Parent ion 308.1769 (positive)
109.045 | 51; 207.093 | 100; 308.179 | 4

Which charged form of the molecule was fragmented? [M+H]+. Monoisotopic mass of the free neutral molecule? 307.1696. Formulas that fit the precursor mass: C16H22FN3O2 (+0.1 ppm), C11H23ClFN7 (+2.8 ppm), C11H22F5N3O (+4.3 ppm); 8 CHNOPSFCl formulas within 5 ppm. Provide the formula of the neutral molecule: C16H22FN3O2. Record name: 2-{3-[(4-FLUOROPHENYL)METHYL]-2-OXOIMIDAZOLIDIN-1-YL}-N-(2-METHYLPROPYL)ACETAMIDE. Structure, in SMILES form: CC(C)CNC(=O)CN1CCN(Cc2ccc(F)cc2)C1=O. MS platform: Orbitrap ID-X. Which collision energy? NCE 30.
